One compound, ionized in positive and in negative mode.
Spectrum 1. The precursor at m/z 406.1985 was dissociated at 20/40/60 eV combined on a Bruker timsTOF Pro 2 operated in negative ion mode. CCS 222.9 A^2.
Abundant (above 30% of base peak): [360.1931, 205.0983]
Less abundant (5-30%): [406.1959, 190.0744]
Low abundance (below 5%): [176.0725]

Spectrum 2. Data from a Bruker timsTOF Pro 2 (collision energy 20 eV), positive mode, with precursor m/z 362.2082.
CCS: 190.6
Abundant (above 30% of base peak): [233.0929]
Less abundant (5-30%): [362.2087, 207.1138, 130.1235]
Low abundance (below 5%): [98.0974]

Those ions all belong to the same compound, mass 361.2003 from 406.1985 as [M+HCOO]-, 361.2009 from 362.2082 as [M+H]+.
formula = C19H27N3O4
fragments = from the [M+HCOO]- precursor, 360.1931 C19H26N3O4-, 205.0983 C11H13N2O2-
smiles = COC(=O)c1ccc(CNC(=O)NC2CCCCC2OC)nc1C1CC1
